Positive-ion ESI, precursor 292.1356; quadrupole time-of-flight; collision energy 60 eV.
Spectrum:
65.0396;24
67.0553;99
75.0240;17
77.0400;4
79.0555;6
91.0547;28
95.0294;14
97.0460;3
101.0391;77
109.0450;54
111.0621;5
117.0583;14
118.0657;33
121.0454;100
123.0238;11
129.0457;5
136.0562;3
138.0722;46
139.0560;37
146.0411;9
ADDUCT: [M+H]+
NEUTRAL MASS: 291.1271
FRAGMENTS: 139.0560 C8H8FO+; 138.0722 C8H9FN+; 121.0454 C8H6F+; 109.0450 C7H6F+; 101.0391 C8H5+; 95.0294 C6H4F+; 91.0547 C7H7+; 67.0553 C5H7+
FORMULA: C16H18FNO3
GROUPS: ester, amide, methoxy, benzene ring, aryl fluoride
SMILES: Fc1ccc(C(CNC(=O)C2CC=CC2)C(=O)OC)cc1
